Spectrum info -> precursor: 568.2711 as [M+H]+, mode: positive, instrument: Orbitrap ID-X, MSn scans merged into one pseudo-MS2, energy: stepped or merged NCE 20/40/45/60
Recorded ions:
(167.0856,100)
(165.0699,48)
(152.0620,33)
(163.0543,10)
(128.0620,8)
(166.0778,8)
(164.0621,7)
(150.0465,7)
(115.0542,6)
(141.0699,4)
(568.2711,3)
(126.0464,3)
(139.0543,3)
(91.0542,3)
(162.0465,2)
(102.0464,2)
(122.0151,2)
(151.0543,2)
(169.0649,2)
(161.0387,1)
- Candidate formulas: C36H33N5O2 (+0.7 ppm), C18H44ClFN9O4PS (-1.6 ppm), C27H44F3NO4S2 (-4.5 ppm), C30H38ClN5O4 (+4.6 ppm); 176 CHNOPSFCl formulas within 5 ppm
- Suggest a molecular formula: C36H33N5O2
- Main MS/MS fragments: 167.0856 C13H11+; 165.0699 C13H9+; 152.0620 C12H8+
- What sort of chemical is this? Biphenyls and derivatives
- Record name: QS11
- Proposed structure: OCC(Cc1ccccc1)Nc1nc(Oc2ccc3c(c2)CCC3)nc2c1ncn2Cc1ccc(-c2ccccc2)cc1
